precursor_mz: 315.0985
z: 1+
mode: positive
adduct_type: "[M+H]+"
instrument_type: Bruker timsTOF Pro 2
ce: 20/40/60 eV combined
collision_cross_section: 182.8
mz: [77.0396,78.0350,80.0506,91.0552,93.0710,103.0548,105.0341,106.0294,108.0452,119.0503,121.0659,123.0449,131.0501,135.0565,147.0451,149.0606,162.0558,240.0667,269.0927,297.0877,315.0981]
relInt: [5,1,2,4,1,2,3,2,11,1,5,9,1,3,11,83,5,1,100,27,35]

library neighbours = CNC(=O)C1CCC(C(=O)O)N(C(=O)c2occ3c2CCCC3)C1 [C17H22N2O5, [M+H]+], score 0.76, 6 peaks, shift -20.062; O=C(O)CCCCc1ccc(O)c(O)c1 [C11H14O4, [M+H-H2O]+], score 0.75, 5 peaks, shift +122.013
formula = C16H14N2O5
smiles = c12cc(CNC(=O)c3ccc(C(=O)O)nc3)ccc1OCCO2
